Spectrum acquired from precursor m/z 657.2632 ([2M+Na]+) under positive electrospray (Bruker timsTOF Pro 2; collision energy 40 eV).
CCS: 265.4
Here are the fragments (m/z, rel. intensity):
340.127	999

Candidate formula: C16H19N3O4
